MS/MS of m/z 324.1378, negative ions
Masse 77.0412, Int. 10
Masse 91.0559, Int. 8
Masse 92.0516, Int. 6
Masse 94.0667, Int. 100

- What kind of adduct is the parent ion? [M-H]-
- Monoisotopic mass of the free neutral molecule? 325.1445
- Which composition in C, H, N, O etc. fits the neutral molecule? C17H24ClNO3
- Elemental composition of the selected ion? C17H23ClNO3-
- Fragment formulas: 94.0667 C6H8N-, 92.0516 C6H6N-, 91.0559 C7H7-, 77.0412 C6H5-
- Moieties: carboxylic acid, tertiary amine, benzene ring, aryl chloride
- Propose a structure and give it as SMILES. c1cc(Cl)c(CN2CCCC(OCCC)CC2)cc1C(=O)O
- Which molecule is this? 4-chloro-3-[(4-propoxyazepan-1-yl)methyl]benzoic acid
- Instrument: Bruker timsTOF Pro 2
- CE: 60 eV
- Collision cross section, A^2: 184.2
